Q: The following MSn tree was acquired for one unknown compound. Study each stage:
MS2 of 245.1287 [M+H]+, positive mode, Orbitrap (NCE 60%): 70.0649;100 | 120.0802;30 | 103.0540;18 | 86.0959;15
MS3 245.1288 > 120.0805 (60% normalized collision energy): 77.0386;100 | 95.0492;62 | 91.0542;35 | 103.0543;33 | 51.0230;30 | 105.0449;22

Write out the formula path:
C14H17N2O2+ -(C6H7NO2)-> C8H10N+
{"formula": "C14H16N2O2", "class": "Amino acids, peptides, and analogues", "smiles": "O=C1NC(Cc2ccccc2)C(=O)N2CCCC12", "reported_from": "Streptomyces xiamenensis, Vibrio anguillarum and 13 more"}
